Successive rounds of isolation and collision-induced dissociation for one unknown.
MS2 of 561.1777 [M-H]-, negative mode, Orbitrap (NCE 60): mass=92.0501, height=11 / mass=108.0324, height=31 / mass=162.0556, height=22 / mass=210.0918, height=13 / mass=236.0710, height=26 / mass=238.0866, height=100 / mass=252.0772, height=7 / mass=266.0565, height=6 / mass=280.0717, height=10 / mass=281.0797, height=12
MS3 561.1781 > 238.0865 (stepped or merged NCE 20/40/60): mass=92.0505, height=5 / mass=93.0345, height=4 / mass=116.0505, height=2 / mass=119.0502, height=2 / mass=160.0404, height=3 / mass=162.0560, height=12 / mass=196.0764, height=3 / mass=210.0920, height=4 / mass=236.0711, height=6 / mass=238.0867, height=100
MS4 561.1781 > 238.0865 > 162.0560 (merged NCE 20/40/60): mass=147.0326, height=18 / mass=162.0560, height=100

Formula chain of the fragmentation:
C32H25N4O6- -(C17H13N3O4)-> C15H12NO2- -(C6H4)-> C9H8NO2-
Based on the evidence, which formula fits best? C32H26N4O6. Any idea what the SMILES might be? COc1cc2nccc(Oc3ccc(NC(=O)c4cc5c(n(-c6ccccc6)c4=O)CCCC5=O)nc3)c2cc1OC.
